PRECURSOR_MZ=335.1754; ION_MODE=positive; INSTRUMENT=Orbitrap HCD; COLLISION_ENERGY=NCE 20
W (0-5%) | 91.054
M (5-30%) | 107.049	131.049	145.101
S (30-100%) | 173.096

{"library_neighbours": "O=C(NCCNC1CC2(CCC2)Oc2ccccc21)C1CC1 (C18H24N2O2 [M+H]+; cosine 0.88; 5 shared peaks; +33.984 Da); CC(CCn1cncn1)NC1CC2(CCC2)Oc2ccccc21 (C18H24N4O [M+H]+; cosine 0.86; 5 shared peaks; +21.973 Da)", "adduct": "[M+H]+", "candidate_formulas": "C21H22N2O2 (0.0 ppm), C18H26ClF3 (+1.8 ppm), C13H26N4O4S (+1.9 ppm), C9H25F2N6O3P (-3.8 ppm), C19H27O3P (-5.0 ppm); 20 CHNOPSFCl formulas within 5 ppm", "formula": "C21H22N2O2", "fragments": "173.096 C12H13O+; 145.101 C11H13+; 131.049 C9H7O+; 107.049 C7H7O+; 91.054 C7H7+", "diagnostic_ions": "91.054 = benzyl/tropylium", "smiles": "N#Cc1ccc(OCCNC2CC3(CCC3)Oc3ccccc32)cc1"}
